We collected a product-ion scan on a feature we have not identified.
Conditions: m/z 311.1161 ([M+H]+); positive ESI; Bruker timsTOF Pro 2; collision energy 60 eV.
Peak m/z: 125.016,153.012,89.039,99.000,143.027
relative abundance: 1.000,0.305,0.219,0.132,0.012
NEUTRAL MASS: 310.1084
PRECURSOR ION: C15H20ClN2O3+
FRAGMENTS: 125.016 C7H6Cl+, 89.039 C7H5+
DIAGNOSTIC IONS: 125.016 = chlorobenzyl
FORMULA: C15H19ClN2O3
RDBE: 7
GROUPS: carboxylic acid, amide, secondary amine, benzene ring, pyrrolidine, aryl chloride
SMILES: Cc1cc(C(=O)N2CCC(C)(NCC(=O)O)C2)ccc1Cl
